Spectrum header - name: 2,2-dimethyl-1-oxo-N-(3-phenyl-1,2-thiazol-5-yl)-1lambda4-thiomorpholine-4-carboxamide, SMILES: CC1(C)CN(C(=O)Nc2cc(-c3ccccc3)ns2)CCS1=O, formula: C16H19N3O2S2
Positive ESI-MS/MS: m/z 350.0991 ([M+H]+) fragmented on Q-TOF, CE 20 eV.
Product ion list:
major, over 30%: 203.028 [C10H7N2OS+] / 148.080 [C6H14NOS+] / 350.100 [C16H20N3O2S2+]
moderate, 5 to 30%: 205.024
Collision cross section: 184.9
